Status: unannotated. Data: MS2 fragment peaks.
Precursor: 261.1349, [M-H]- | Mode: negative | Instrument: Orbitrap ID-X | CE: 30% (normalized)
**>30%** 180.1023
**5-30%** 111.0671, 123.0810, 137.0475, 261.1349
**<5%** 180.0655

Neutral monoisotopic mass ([M-H]-): 261.1349 + 1.0073 = 262.1422 Da
How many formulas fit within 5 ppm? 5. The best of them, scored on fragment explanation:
C8H19ClN8 +0.2 ppm, 88%
C13H26OS2 -1.3 ppm, 11%
C12H22O6 +2.1 ppm, 11%
C13H18N4O2 -3.0 ppm, 100%
Fragment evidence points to C13H18N4O2; deviation -3.0 ppm, 7 rings plus double bonds.
Annotated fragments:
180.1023 C10H14NO2-, loss of C3H3N3
123.0810 C8H11O-, loss of C5H6N4O
111.0671 C4H7N4-, loss of C9H10O2
Which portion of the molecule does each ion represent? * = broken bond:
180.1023 *N(C)C(=O)c1cc(C(C)C)oc1C
123.0810 *c1cc(C(C)C)oc1C
111.0671 *N(C)Cc1ncn[nH]1
This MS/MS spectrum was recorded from Cc1oc(C(C)C)cc1C(=O)N(C)Cc1ncn[nH]1, which has the formula C13H18N4O2.
